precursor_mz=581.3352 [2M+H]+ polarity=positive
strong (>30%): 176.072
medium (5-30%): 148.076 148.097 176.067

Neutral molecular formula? C16H22N2O3
Peak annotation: 176.072 C10H10NO2+, 148.076 C9H10NO+
IHD? 7
Candidate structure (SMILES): CC(=O)Nc1cc(C(=O)N2CC(C)OC(C)C2)ccc1C
Instrument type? Bruker timsTOF Pro 2
Energy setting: 60 eV
CCS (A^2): 237.6
